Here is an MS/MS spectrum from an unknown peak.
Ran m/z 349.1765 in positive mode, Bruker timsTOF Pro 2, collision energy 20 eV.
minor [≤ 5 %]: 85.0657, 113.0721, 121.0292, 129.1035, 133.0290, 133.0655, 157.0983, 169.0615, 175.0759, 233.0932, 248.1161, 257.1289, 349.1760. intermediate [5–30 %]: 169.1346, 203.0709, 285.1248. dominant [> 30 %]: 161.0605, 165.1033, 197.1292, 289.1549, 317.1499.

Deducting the [M+H]+ adduct from the precursor gives 349.1765 - 1.0073 = 348.1692 Da.
Mass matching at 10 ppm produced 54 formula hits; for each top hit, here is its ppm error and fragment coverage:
C11H24N8O3S 0.0 ppm, 86%
C18H24N2O5 +2.0 ppm, 97%
C11H21FN8O4 +6.4 ppm, 86%
Formula C18H24N2O5 matches the most product ion signal (+2.0 ppm, 8 rings plus double bonds).
Explained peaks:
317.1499 C17H21N2O4+, loss of methanol (CH4O)
289.1549 C16H21N2O3+, loss of C2H4O2
285.1248 C16H17N2O3+, loss of C2H8O2
233.0932 C12H13N2O3+, loss of C6H12O2
161.0605 C10H9O2+, loss of C8H16N2O3
Q: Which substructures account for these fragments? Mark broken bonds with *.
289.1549 *C(*)C(=O)N1CCN(C(=O)c2ccccc2OCC=C)CC1
285.1248 *C(*)C(=O)N1CCN(C(=O)c2ccccc2OCC=C)CC1
233.0932 *Oc1ccccc1C(=O)N1CCN(C(*)=O)CC1
161.0605 *C(=O)c1ccccc1OCC=C
Solution: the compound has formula C18H24N2O5 and SMILES C=CCOc1ccccc1C(=O)N1CCN(C(=O)C(OC)OC)CC1.
